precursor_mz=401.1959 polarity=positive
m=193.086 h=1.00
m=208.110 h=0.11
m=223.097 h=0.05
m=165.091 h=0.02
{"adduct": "[M+H-H2O]+", "formula": "C23H30O7", "precursor_ion": "C23H29O6+", "smiles": "C=CCc1cc(OC)c(OC(C)C(O)c2cc(OC)c(OC)c(OC)c2)c(OC)c1", "name": "2-(4-Allyl-2,6-dimethoxyphenoxy)-1-(3,4,5-trimethoxyphenyl)-1-propanol", "reported_from": "Rhaphidophora decursiva", "instrument": "Orbitrap ID-X", "collision_energy": "20% (normalized)"}
